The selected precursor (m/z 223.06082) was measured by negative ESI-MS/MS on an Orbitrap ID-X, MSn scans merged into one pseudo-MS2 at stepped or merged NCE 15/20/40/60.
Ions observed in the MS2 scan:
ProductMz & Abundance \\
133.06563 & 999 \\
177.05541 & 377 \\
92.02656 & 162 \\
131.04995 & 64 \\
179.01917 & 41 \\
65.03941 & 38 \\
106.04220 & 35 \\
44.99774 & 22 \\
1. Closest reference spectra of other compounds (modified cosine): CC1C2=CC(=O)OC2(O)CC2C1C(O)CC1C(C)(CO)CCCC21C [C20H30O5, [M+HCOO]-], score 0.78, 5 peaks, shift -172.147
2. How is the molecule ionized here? [M+HCOO]-
3. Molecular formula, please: C10H10O3
4. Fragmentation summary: 177.05541 C10H9O3-, 133.06563 C9H9O-, 131.04995 C9H7O-, 106.04220 C7H6O-, 92.02656 C6H4O-, 65.03941 C5H5-
5. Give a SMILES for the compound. c1(C2CC2C(=O)O)cccc(O)c1
